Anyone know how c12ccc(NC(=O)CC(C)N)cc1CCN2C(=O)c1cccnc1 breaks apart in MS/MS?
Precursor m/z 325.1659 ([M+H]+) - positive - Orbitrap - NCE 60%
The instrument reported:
[240.1134,3] = C14H14N3O+
[223.0870,17] = C14H11N2O+
[197.0708,2] = C12H9N2O+
[184.0633,4] = C11H8N2O+
[176.0944,3] = C10H12N2O+
[175.0867,2] = C10H11N2O+
[134.0837,39] = C8H10N2+
[133.0758,25] = C8H9N2+
[132.0680,3] = C8H8N2+
[118.0649,2] = C8H8N+
[108.0441,100] = C6H6NO+
[106.0284,99] = C6H4NO+
[96.0441,11]
[80.0492,23] = C5H6N+
[79.0413,5] = C5H5N+
[78.0335,50] = C5H4N+
[53.0384,3] = C4H5+
[51.0227,2] = C4H3+
[44.0493,57] = C2H6N+
